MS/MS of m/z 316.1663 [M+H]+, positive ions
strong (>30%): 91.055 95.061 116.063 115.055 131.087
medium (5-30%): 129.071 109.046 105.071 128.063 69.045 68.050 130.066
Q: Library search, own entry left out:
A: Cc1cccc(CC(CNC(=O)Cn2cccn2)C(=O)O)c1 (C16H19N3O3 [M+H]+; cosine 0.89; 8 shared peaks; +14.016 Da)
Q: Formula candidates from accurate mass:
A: C17H21N3O3 (+2.3 ppm), C12H22ClN7O (+5.0 ppm), C10H18FN9O2 (+7.2 ppm); 34 CHNOPSFCl formulas within 10 ppm
Q: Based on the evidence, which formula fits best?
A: C17H21N3O3
Q: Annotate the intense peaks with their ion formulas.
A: 131.087 C10H11+; 116.063 C9H8+; 115.055 C9H7+; 95.061 C5H7N2+; 91.055 C7H7+
Q: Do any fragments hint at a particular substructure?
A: 91.055 = benzyl/tropylium
Q: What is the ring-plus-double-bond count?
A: 9
Q: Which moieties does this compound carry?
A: carboxylic acid; amide; benzene ring; pyrazole
Q: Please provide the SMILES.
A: Cc1cccc(CC(CNC(=O)C(C)n2cccn2)C(=O)O)c1
Q: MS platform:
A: Bruker timsTOF Pro 2
Q: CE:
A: 60 eV
Q: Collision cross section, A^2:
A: 171.0
